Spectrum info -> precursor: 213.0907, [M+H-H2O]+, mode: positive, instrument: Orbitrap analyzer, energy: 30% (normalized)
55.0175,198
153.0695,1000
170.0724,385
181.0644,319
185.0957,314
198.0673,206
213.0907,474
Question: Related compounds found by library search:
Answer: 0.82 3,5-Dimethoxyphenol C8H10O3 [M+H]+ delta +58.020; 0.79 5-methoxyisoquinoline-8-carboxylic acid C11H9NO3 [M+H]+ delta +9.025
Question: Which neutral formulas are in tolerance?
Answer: C14H14O3 (-1.3 ppm), C5H16FN4O3P (-1.8 ppm), C7H14N6OS (-4.3 ppm); 8 CHNOPSFCl formulas within 5 ppm
Question: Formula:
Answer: C14H14O3
Question: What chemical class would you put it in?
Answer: Kavalactones
Question: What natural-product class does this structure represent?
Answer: Shikimates and Phenylpropanoids; Styrylpyrones; Kavalactones and derivatives
Question: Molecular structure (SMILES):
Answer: COC1=CC(=O)OC(C=Cc2ccccc2)C1
Question: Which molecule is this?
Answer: Kawain
Question: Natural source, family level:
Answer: Piperaceae
